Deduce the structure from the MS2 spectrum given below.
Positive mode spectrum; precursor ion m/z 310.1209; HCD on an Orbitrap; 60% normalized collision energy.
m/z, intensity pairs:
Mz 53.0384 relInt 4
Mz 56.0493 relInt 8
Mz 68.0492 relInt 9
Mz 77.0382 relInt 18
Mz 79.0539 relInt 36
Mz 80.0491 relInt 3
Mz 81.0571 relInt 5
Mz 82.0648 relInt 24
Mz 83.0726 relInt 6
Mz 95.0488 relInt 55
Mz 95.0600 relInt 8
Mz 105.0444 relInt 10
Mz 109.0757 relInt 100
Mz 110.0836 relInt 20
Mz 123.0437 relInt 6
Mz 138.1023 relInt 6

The [M+H]+ assignment implies a neutral mass of 310.1209 - 1.0073 = 309.1136 Da.
Mass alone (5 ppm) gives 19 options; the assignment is C14H19N3O3S, error -3.5 ppm, RDBE 7.
My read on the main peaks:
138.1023 C7H12N3+, loss of C7H8O3S
110.0836 C6H10N2+, loss of C8H10NO3S
109.0757 C6H9N2+, loss of C8H11NO3S
105.0444 C6H5N2+, loss of C8H15NO3S
95.0600 C5H7N2+, loss of C9H13NO3S
95.0488 C6H7O+, loss of C8H13N3O2S
80.0491 C5H6N+, loss of C9H14N2O3S
79.0539 C6H7+, loss of C8H13N3O3S
77.0382 C6H5+, loss of C8H15N3O3S; phenyl
Substructure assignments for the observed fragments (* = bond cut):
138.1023 *N(C)Cc1cnn(C)c1C
110.0836 *Cc1cnn(C)c1C
109.0757 *Cc1cnn(C)c1C
95.0600 *c1cnn(C)c1C
Note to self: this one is c1(S(=O)(=O)N(C)Cc2cnn(C)c2C)ccccc1OC, C14H19N3O3S.
